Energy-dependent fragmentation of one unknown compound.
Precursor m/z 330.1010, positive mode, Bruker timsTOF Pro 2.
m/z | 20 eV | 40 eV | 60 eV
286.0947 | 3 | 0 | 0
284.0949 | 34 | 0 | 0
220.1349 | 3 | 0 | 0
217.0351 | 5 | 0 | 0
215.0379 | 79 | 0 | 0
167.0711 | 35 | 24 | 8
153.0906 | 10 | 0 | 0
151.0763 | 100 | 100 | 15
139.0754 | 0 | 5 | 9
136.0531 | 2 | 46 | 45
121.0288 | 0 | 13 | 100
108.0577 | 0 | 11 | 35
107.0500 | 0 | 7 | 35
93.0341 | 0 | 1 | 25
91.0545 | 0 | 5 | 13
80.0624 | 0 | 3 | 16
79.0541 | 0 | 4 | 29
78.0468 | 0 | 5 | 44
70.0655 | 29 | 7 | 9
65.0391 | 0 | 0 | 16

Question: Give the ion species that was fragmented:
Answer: [M+H]+
Question: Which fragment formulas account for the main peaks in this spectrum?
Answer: 284.0949 C13H18NO4S+, 215.0379 C9H11O4S+, 153.0906 C9H13O2+, 151.0763 C9H11O2+, 136.0531 C8H8O2+, 108.0577 C7H8O+, 107.0500 C7H7O+, 91.0545 C7H7+
Question: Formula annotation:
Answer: C14H19NO6S
Question: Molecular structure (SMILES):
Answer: COc1cc(C)c(S(=O)(=O)N2CCCC2C(=O)O)cc1OC
